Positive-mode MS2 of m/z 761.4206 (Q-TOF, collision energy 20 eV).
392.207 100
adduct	[2M+Na]+
formula	C20H27N5O2
precursor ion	C40H54N10NaO4+
fragments	392.207 C20H27N5NaO2+
